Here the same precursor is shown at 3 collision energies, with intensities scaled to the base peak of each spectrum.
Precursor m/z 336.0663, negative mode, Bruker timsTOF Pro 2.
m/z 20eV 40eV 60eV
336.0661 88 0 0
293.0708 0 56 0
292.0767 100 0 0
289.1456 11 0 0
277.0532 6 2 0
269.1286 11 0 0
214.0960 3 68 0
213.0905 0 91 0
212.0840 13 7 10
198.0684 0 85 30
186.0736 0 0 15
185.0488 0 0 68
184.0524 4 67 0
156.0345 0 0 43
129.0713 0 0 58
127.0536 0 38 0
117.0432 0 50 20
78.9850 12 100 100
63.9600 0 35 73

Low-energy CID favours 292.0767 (C13H14N3O3S-), whereas high-energy CID favours 78.9850 (CH3O2S-).
1. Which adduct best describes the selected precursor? [M-H]-
2. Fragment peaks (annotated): 292.0767 C13H14N3O3S-; 212.0840 C12H10N3O-; 198.0684 C11H8N3O-; 184.0524 C10H6N3O-; 117.0432 C4H7NO3-; 78.9850 CH3O2S-
3. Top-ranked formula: C14H15N3O5S
4. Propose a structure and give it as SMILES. CS(=O)(=O)c1nc(C(=O)N2CCCC2C(=O)O)c2ccccn12
